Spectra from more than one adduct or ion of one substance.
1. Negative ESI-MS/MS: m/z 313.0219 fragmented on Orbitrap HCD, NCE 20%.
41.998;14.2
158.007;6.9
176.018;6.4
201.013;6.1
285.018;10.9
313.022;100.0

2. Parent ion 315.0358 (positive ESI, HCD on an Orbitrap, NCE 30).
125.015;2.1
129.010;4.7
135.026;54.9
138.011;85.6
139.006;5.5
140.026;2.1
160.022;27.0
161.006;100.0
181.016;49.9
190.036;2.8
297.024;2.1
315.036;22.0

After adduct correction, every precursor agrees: 314.0292 from 313.0219 as [M-H]-; 314.0285 from 315.0358 as [M+H]+.
1. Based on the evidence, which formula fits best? C16H11ClN2OS
2. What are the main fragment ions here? from the [M-H]- precursor, 201.013 C10H5N2OS-, 176.018 C9H6NOS-, 158.007 C9H4NS-, 41.998 CNO-
3. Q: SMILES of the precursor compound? O=C(NN=Cc1cccc(Cl)c1)c1csc2ccccc12
